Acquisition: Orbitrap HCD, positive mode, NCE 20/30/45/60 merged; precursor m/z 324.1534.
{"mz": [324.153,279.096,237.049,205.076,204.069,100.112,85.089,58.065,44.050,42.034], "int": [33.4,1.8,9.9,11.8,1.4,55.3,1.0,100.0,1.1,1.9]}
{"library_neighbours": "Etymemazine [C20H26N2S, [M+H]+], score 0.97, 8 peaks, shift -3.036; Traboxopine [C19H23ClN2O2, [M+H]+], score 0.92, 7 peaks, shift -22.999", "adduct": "[M+H]+", "formula": "C19H21N3S", "fragments": "237.049 C14H9N2S+; 205.076 C14H9N2+; 100.112 C6H14N+; 58.065 C3H8N+", "class": "Phenothiazines", "name": "Cyamemazine", "smiles": "CC(CN(C)C)CN1c2ccccc2Sc2ccc(C#N)cc21"}
